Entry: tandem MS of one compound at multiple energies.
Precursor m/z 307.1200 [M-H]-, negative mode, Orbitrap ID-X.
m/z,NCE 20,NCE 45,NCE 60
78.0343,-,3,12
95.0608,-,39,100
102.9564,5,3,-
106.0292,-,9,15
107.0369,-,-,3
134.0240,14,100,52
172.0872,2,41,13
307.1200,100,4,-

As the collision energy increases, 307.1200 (C17H15N4O2-) gives way to 95.0608 (C5H7N2-) as the dominant ion.
{"fragments": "172.0872 C10H10N3-; 106.0292 C6H4NO-; 95.0608 C5H7N2-; 78.0343 C5H4N-", "formula": "C17H16N4O2", "name": "6-(3,5-DIMETHYL-1H-PYRAZOL-1-YL)-N-(4-HYDROXYPHENYL)PYRIDINE-3-CARBOXAMIDE", "smiles": "c1(O)ccc(NC(=O)c2ccc(-n3nc(C)cc3C)nc2)cc1"}
